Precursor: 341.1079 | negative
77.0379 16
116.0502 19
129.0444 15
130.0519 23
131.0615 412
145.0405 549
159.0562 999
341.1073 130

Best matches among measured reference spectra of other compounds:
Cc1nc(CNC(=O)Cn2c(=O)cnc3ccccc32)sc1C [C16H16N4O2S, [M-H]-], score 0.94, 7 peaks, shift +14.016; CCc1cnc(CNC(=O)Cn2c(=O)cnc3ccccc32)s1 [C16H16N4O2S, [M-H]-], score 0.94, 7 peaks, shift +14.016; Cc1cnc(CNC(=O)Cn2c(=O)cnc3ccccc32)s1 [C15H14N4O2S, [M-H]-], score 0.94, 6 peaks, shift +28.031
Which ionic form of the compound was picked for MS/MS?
[M-H]-
What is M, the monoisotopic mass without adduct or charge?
342.1150
Best-fit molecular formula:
C17H18N4O2S
What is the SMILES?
CC(C)c1csc(CNC(=O)Cn2c(=O)cnc3ccccc32)n1
Instrument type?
Bruker timsTOF Pro 2
Which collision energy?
20/40/60 eV combined
CCS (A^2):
195.8
